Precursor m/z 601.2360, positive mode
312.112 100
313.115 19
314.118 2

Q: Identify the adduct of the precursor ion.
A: [2M+Na]+
Q: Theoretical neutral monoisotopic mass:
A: 289.1227
Q: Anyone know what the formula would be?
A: C15H16FN3O2
Q: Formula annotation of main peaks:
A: 312.112 C15H16FN3NaO2+
Q: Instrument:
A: Bruker timsTOF Pro 2
Q: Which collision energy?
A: 20 eV
Q: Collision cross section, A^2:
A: 248.5
